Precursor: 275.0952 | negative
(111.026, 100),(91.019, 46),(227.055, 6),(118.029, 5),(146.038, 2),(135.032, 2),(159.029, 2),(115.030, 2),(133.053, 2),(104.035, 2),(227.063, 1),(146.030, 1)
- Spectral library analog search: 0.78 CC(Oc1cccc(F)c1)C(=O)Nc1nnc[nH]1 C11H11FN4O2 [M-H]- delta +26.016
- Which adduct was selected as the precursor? [M-H]-
- Monoisotopic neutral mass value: 276.1023
- Chemical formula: C13H13FN4O2
- What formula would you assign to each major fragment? 118.029 C7H4NO-, 111.026 C6H4FO-, 91.019 C6H3O-
- Sum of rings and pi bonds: 9
- Canonical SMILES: O=C(Nc1nnc2n1CCCC2)c1c(O)cccc1F
- Compound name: 2-fluoro-6-hydroxy-N-{5H,6H,7H,8H-[1,2,4]triazolo[4,3-a]pyridin-3-yl}benzamide
- Instrument: Bruker timsTOF Pro 2
- Energy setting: 60 eV
- Collision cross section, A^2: 163.9
